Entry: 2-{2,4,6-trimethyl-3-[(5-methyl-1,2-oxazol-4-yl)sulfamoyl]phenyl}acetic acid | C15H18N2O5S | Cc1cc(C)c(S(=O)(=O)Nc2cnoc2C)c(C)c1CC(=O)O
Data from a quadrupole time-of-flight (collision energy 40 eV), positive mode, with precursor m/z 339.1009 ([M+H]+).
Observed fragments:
131.086 100% C10H11+
149.096 60% C10H13O+
159.081 52% C11H11O+
135.082 43% C9H11O+
121.102 37% C9H13+
177.092 37% C11H13O2+
105.070 34%
91.055 33% C7H7+
107.086 30%
116.062 12% C9H8+
162.068 11% C10H10O2+
117.071 10% C9H9+
